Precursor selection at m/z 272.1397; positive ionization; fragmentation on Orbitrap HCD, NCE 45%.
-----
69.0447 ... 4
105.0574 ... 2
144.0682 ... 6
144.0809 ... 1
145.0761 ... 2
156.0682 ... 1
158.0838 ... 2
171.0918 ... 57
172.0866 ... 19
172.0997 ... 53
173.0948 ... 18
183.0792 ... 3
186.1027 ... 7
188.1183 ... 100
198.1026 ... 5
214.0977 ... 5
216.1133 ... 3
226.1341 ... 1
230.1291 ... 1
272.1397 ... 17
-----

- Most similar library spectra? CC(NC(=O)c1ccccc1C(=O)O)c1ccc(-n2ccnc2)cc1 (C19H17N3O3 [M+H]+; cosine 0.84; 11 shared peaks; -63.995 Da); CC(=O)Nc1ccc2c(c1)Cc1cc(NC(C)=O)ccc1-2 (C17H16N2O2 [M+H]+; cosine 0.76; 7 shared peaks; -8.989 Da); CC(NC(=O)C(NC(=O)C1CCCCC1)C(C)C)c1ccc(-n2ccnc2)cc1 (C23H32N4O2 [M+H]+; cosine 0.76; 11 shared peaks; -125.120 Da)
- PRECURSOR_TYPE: [M+H]+
- Molecular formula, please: C15H17N3O2
- Which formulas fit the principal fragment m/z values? 188.1183 C11H14N3+; 172.0997 C11H12N2+; 171.0918 C11H11N2+
- Predicted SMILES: CC(NC(=O)C1(O)CC1)c1ccc(-n2ccnc2)cc1
